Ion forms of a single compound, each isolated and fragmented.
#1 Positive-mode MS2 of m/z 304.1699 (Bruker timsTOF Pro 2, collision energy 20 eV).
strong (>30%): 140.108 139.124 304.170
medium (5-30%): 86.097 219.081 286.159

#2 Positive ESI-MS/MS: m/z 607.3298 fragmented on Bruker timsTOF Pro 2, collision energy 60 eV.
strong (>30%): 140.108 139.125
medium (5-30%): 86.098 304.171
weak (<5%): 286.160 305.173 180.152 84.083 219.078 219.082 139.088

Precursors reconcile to 303.1626 from 304.1699 as [M+H]+, 303.1613 from 607.3298 as [2M+H]+.
formula	C13H25N3O3S
fragments	from the [M+H]+ precursor, 286.159 C13H24N3O2S+; 219.081 C8H15N2O3S+; 140.108 C8H14NO+; 139.124 C8H15N2+; 86.097 C5H12N+
name	N-[2-(2-oxoazepan-1-yl)ethyl]piperidine-1-sulfonamide
smiles	O=C1CCCCCN1CCNS(=O)(=O)N1CCCCC1
